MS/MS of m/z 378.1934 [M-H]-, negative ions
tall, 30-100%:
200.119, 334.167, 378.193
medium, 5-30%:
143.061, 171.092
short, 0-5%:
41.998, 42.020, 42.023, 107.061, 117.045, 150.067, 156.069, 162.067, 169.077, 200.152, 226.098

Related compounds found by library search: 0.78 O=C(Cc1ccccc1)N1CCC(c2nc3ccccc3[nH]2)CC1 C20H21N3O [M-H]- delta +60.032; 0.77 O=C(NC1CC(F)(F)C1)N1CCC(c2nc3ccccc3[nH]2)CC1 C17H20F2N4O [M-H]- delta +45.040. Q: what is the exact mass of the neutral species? 379.2008. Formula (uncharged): C21H25N5O2. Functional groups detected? amide, pyridine, piperidine, pyrazole. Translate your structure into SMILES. CC1Cc2c(C(=O)N3CCC(c4c[nH]c5ncccc45)CC3)n[nH]c2C(C)O1. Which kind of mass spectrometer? Orbitrap ID-X. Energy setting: merged NCE 20/45/60.
